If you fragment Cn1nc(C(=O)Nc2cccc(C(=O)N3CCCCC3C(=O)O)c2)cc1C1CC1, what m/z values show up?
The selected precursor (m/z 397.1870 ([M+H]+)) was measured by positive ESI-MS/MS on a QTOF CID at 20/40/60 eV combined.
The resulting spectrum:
m/z 120.045,"4" [C7H6NO+] 145.077,"4" [C9H9N2+] 149.072,"55" [C8H9N2O+] 155.061,"5" [C10H7N2+] 173.071,"16" [C10H9N2O+] 203.118,"3" [C12H15N2O+] 211.087,"3" [C13H11N2O+] 231.114,"5" [C13H15N2O2+] 240.114,"2" [C14H14N3O+] 268.109,"100" [C15H14N3O2+] 351.182,"4" [C20H23N4O2+] 397.188,"5" [C21H25N4O4+].
CCS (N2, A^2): 205.3
